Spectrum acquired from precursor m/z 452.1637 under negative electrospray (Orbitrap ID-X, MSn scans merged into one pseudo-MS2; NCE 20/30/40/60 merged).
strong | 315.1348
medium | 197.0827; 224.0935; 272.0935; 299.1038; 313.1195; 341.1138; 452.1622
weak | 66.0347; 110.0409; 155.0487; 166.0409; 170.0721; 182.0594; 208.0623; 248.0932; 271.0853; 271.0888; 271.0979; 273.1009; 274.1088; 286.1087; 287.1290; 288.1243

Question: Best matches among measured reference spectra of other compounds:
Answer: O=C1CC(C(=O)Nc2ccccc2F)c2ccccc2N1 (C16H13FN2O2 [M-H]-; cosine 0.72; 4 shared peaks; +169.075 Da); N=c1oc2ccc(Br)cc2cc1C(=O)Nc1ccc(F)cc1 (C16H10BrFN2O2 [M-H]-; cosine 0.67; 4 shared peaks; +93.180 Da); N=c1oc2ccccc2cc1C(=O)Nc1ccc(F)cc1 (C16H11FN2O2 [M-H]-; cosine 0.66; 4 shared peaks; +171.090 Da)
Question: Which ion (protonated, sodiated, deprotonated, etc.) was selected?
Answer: [M-H]-
Question: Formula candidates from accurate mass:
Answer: C26H28ClNO4 (+0.6 ppm), C25H20FN7O (-0.8 ppm), C12H27F4N9OS2 (-1.4 ppm), C14H31ClF3N7S2 (-2.9 ppm), C17H34Cl2FNO7 (+3.0 ppm); 109 CHNOPSFCl formulas within 5 ppm
Question: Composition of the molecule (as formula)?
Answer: C25H20FN7O
Question: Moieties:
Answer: aniline nitrogen, urea, benzene ring, pyrazole, pyrimidine, aryl fluoride
Question: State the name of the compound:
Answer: SP-96
Question: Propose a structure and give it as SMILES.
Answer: Cn1cc(-c2ccc3c(Nc4cccc(NC(=O)Nc5cccc(F)c5)c4)ncnc3c2)cn1
